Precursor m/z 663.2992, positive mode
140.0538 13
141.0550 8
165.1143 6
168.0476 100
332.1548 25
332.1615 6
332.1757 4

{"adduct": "[2M+H]+", "formula": "C16H21N5OS", "fragments": "332.1548 C16H22N5OS+; 168.0476 C8H10NOS+; 140.0538 C7H10NS+", "groups": "amide; piperazine; thiazole; pyrimidine", "smiles": "CCCc1nc(C)c(C(=O)N2CCN(c3ncccn3)CC2)s1", "name": "2-[4-(4-methyl-2-propyl-1,3-thiazole-5-carbonyl)piperazin-1-yl]pyrimidine", "instrument": "Bruker timsTOF Pro 2", "collision_energy": "60 eV", "ccs": "268.9"}
